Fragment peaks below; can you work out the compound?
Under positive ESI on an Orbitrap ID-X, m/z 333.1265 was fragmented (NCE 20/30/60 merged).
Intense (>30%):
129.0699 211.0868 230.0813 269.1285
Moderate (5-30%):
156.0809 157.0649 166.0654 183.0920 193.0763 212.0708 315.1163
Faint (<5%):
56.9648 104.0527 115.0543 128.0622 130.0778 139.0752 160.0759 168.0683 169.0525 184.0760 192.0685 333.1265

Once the [M+H]+ adduct is accounted for, M = 333.1265 - 1.0073 = 332.1192 Da.
Of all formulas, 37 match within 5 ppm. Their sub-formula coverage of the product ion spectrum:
C17H20N2O3S -0.7 ppm, 100%
C8H22FN6O3PS -1.1 ppm, 98%
C9H22ClFN6O2S -1.6 ppm, 85%
C12H15F3N6O2 -4.9 ppm, 75%
Parsimony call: C17H20N2O3S (-0.7 ppm, RDBE 9) beats C8H22FN6O3PS, which covers the fragments equally but needs more heteroatom kinds.
Breaking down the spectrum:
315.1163 C17H19N2O2S+, loss of water (H2O)
269.1285 C16H17N2O2+, loss of CH4OS
212.0708 C13H10NO2+, loss of C4H11NOS
211.0868 C13H11N2O+, loss of C4H10O2S
193.0763 C13H9N2+, loss of C4H12O3S
184.0760 C12H10NO+, loss of C5H11NO2S
183.0920 C12H11N2+, loss of C5H10O3S
166.0654 C12H8N+, loss of C5H13NO3S
156.0809 C11H10N+, loss of C6H11NO3S
Substructure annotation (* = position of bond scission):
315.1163 *[S+](C)CC(C)NC(=O)c1cc(-c2ccccc2)c(C)[nH]c1=O
269.1285 *CC(C)NC(=O)c1cc(-c2ccccc2)c(C)[nH]c1=O
212.0708 *C(=O)c1cc(-c2ccccc2)c(C)[nH]c1=O
184.0760 *c1cc(-c2ccccc2)c(C)[nH]c1=O
Formula C17H20N2O3S - structure Cc1[nH]c(=O)c(C(=O)NC(C)C[S+](C)[O-])cc1-c1ccccc1.
Note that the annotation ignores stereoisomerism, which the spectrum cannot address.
